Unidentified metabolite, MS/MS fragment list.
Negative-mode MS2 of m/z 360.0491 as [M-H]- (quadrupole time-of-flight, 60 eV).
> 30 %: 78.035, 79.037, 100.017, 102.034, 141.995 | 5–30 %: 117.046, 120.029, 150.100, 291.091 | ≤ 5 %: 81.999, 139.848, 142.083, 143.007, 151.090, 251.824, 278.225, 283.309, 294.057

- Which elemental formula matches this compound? C13H16FN3O4S2
- Functional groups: nitrile; sulfonamide; benzene ring; piperidine; aryl fluoride
- 2D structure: S(C)(=O)(=O)NC1CCCN(S(=O)(=O)c2ccc(C#N)cc2F)C1
